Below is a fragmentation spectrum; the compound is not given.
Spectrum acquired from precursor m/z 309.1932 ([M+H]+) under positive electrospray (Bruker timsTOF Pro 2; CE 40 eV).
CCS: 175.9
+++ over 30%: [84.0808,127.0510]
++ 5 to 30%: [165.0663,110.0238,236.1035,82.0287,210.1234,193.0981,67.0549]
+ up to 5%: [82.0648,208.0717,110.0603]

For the [M+H]+ case the neutral comes to 309.1932 - 1.0073 = 308.1859 Da.
Neutral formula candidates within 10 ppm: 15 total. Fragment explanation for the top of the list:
C15H24N4O3 +3.5 ppm, 100%
C10H25ClN8O +6.3 ppm, 92%
C9H25N8O2P +6.9 ppm, 84%
Most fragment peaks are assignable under C15H24N4O3, so it is kept (+3.5 ppm, RDBE 6).
Can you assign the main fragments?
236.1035 C11H14N3O3+, loss of C4H11N
210.1234 C10H16N3O2+, loss of C5H9NO
193.0981 C10H13N2O2+, loss of C5H12N2O
165.0663 C8H9N2O2+, loss of C7H16N2O
127.0510 C5H7N2O2+, loss of C10H18N2O
110.0238 C5H4NO2+, loss of C10H21N3O
84.0808 C5H10N+, loss of C10H15N3O3; tetrahydropyridinium (piperidine type)
82.0287 C4H4NO+, loss of C11H21N3O2
67.0549 C5H7+, loss of C10H18N4O3
Bond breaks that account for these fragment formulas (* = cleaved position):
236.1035 *C(=O)N1CCC(NC(=O)c2cc(C)no2)CC1
210.1234 *N1CCC(NC(=O)c2cc(C)no2)CC1
193.0981 *CCC(CC*)NC(=O)c1cc(C)no1
127.0510 *NC(=O)c1cc(C)no1
Structure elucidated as Cc1cc(C(=O)NC2CCN(C(=O)NC(C)(C)C)CC2)on1; its formula is C15H24N4O3.
